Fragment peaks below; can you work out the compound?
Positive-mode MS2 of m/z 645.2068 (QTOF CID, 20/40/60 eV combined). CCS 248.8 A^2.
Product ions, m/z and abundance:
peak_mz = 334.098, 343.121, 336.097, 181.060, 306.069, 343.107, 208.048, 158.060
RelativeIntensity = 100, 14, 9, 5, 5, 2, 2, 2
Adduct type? [2M+Na]+. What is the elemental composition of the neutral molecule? C17H17N3OS. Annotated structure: O=C(NCc1cn2ccsc2n1)C1(c2ccccc2)CCC1. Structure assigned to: N-({imidazo[2,1-b][1,3]thiazol-6-yl}methyl)-1-phenylcyclobutane-1-carboxamide.
